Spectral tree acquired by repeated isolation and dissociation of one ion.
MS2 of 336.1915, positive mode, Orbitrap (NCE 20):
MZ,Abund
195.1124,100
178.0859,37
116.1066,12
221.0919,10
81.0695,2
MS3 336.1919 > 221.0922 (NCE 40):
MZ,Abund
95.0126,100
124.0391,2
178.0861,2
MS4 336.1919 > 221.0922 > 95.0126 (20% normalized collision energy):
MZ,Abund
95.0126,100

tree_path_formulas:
C17H26N3O4+ -(C6H13NO)-> C11H13N2O3+ -(C6H10N2O)-> C5H3O2+
ADDUCT	[M+H]+
FORMULA	C17H25N3O4
SMILES	C(=O)(NC1CCC(O)CC1)NC1CCN(C(=O)c2ccco2)CC1
